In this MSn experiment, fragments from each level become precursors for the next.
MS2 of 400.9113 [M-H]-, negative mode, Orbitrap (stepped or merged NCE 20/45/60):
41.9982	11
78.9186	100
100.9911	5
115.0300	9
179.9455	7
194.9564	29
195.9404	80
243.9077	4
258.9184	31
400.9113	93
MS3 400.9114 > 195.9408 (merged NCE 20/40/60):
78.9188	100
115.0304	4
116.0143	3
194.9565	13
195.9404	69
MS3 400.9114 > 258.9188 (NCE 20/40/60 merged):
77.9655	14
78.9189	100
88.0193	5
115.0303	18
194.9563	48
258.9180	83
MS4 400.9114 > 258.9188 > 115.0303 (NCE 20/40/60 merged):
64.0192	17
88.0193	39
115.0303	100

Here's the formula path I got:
C12H7BrClN4O3S- -(C5H3ClN2O)-> C7H4BrN2O2S-
Q: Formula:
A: C12H8BrClN4O3S
Q: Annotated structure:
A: N#Cc1cc(Br)cc(S(=O)(=O)NC(=O)Cn2cc(Cl)cn2)c1
